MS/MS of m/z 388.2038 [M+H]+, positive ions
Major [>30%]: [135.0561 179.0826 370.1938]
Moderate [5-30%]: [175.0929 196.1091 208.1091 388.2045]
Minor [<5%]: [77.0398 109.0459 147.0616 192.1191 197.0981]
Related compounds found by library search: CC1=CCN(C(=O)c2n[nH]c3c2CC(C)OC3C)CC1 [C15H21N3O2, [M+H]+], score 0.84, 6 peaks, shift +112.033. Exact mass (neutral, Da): 387.1958. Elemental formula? C21H26FN3O3. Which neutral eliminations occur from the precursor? H2O (water) to 370.1938. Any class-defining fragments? 109.0459 = fluorobenzyl. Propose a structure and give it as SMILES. CC1Cc2c(C(=O)N3CCC(O)(Cc4cccc(F)c4)CC3)n[nH]c2C(C)O1. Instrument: Bruker timsTOF Pro 2. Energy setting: stepped 20/40/60 eV. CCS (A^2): 197.4.
